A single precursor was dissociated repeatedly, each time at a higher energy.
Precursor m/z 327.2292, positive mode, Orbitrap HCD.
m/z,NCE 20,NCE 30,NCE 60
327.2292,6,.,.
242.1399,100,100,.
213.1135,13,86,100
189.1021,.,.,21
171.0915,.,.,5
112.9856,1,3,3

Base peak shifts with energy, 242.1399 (C13H16N5+) first, then 213.1135 (C12H13N4+) at the top of the ramp.
{"adduct": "[M+H]+", "fragments": "242.1399 C13H16N5+; 213.1135 C12H13N4+", "formula": "C18H26N6", "smiles": "CCCCN1CN=C(Nc2nc(C)c3cc(CC)ccc3n2)NC1"}
